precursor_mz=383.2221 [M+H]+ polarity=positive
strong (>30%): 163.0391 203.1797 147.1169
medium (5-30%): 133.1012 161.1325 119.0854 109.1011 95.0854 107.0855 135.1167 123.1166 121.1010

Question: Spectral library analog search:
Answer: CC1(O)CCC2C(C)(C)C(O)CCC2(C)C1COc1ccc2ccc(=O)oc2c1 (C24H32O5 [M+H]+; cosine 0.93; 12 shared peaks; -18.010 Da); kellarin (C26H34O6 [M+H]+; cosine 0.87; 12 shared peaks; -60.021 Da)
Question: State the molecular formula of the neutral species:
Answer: C24H30O4
Question: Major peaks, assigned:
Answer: 203.1797 C15H23+, 163.0391 C9H7O3+, 161.1325 C12H17+, 147.1169 C11H15+, 133.1012 C10H13+
Question: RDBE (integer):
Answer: 10
Question: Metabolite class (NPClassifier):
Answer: Shikimates and Phenylpropanoids; Coumarins; Simple coumarins
Question: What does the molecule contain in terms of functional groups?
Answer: alcohol; benzene ring
Question: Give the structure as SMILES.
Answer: C=C1CCC2C(C)(C)C(O)CCC2(C)C1COc1ccc2ccc(=O)oc2c1
Question: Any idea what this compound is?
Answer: Gummosin
Question: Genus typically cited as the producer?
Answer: Ferula
Question: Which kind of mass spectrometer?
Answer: Orbitrap ID-X
Question: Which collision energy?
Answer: 30% (normalized)
